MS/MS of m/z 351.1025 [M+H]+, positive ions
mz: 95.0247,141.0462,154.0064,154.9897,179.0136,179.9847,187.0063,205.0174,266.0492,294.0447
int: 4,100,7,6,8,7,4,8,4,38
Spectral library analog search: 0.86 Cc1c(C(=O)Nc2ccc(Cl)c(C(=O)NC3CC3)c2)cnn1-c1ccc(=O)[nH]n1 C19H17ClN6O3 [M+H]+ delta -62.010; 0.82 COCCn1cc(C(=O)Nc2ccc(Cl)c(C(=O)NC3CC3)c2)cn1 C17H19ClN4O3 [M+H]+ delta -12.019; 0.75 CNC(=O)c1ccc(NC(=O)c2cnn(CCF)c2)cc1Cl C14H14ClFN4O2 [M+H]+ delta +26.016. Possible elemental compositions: C16H16ClFN4O2 (+1.8 ppm), C16H18F4O2S (-3.3 ppm), C19H15ClN4O (+5.1 ppm), C8H17F3N6O4S (-9.1 ppm); 113 CHNOPSFCl formulas within 10 ppm. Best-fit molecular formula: C16H16ClFN4O2. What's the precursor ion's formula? C16H17ClFN4O2+. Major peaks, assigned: 294.0447 C13H10ClFN3O2+, 266.0492 C12H10ClFN3O+, 179.9847 C8H3ClNO2+. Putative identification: N-[4-chloro-3-(cyclopropylcarbamoyl)phenyl]-1-(2-fluoroethyl)-1H-pyrazole-4-carboxamide. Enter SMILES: c1(Cl)ccc(NC(=O)c2cnn(CCF)c2)cc1C(=O)NC1CC1. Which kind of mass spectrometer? Bruker timsTOF Pro 2. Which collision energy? 40 eV. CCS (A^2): 187.1.
